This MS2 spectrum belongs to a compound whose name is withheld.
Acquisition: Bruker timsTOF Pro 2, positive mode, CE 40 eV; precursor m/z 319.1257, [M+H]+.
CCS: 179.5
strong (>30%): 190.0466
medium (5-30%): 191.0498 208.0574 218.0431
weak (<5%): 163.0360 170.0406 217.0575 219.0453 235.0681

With [M+H]+ as the ion type, we get M = 319.1257 - 1.0073 = 318.1184.
With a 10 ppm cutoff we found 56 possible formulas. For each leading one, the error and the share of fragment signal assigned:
C8H18F3N6O2P +1.0 ppm, 97%
C17H16F2N2O2 +1.4 ppm, 99%
C12H14N8O3 -1.5 ppm, 91%
C10H24FN2O4PS +1.8 ppm, 99%
C13H23N2O3PS +5.4 ppm, 93%
Rather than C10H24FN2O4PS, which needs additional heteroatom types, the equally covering C17H16F2N2O2 is selected (+1.4 ppm, RDBE 10).
Peak-by-peak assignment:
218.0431 C12H6F2NO+, loss of C5H11NO
217.0575 C12H7F2N2+, loss of C5H10O2
190.0466 C11H6F2N+, loss of C6H11NO2
Everything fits 5-(2,5-difluorophenyl)-N-(oxan-4-yl)pyridine-2-carboxamide, C17H16F2N2O2, SMILES O=C(NC1CCOCC1)c1ccc(-c2cc(F)ccc2F)cn1.
